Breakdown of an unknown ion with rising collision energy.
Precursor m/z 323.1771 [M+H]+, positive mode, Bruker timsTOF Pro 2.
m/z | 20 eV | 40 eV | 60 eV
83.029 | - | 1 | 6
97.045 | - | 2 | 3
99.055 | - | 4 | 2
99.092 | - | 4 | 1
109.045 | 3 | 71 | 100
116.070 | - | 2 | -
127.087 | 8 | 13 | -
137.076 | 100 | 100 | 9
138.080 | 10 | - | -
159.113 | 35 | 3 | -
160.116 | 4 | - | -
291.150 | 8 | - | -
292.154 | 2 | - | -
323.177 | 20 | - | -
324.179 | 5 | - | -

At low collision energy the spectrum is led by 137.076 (C9H10F+); at high energy, 109.045 (C7H6F+) takes over.
Which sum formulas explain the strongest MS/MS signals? 159.113 C7H15N2O2+, 137.076 C9H10F+, 127.087 C6H11N2O+, 109.045 C7H6F+. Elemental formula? C17H23FN2O3. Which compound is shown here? methyl 4-[2-(3-fluorophenyl)-2-methylpropanoyl]-1,4-diazepane-1-carboxylate. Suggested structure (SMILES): COC(=O)N1CCCN(C(=O)C(C)(C)c2cccc(F)c2)CC1.
